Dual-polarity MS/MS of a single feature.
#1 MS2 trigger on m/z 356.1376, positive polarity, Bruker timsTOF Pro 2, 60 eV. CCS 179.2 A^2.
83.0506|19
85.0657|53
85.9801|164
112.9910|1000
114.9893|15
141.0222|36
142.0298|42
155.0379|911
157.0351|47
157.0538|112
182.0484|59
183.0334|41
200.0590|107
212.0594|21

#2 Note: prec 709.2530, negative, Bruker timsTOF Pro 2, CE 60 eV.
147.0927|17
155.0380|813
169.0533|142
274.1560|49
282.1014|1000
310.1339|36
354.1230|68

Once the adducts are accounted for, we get 355.1303 from 356.1376 as [M+H]+, 355.1301 from 709.2530 as [2M-H]-.
1. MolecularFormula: C16H22ClN3O4
2. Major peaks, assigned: from the [M+H]+ precursor, 200.0590 C8H11ClN3O+, 182.0484 C8H9ClN3+, 157.0538 C7H10ClN2+, 155.0379 C7H8ClN2+, 112.9910 C4H2ClN2+
3. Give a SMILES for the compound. CC(C)c1ncc(Cl)c(C(=O)N(CCC(=O)O)C2CCOCC2)n1
4. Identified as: 3-{1-[5-chloro-2-(propan-2-yl)pyrimidin-4-yl]-N-(oxan-4-yl)formamido}propanoic acid
